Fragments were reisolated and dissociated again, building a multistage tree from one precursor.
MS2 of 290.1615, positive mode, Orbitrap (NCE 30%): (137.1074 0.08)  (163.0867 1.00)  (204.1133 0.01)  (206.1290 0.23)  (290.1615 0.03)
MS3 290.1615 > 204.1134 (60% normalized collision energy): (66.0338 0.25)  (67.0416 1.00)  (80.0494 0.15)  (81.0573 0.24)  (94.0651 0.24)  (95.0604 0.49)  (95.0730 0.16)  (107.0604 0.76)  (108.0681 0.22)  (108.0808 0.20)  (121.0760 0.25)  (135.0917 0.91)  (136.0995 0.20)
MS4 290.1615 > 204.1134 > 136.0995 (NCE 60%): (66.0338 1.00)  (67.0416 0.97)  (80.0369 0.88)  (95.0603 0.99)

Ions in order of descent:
C14H20N5O2+ -(C3H6N2O)-> C11H14N3O+ -(C3H2NO)-> C8H12N2+
adduct: [M+H]+
formula: C14H19N5O2
smiles: Cc1noc(C(C)NC(=O)c2c3c(nn2C)CCCC3)n1
